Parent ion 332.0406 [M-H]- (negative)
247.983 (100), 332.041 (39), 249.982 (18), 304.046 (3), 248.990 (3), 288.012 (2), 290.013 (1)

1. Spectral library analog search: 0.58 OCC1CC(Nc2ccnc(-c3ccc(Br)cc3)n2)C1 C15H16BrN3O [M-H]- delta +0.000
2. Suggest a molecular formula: C15H16BrN3O
3. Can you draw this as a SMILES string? OC1CC(CNc2ccnc(-c3ccc(Br)cc3)n2)C1
4. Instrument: Bruker timsTOF Pro 2
5. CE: 20 eV
6. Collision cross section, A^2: 172.4
